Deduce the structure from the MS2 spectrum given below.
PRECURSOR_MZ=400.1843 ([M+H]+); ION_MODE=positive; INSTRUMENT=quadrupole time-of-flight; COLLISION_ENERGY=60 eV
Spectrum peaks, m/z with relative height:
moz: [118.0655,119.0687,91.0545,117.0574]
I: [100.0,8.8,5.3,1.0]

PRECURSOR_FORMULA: C22H24F2N3O2+. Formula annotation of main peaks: 118.0655 C8H8N+; 91.0545 C7H7+. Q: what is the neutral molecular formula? C22H23F2N3O2. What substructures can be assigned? amide, aniline nitrogen, benzene ring, aryl fluoride. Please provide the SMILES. CC(=O)N1c2ccccc2CC1C(=O)N1CCCN(c2ccc(F)c(F)c2)CC1.
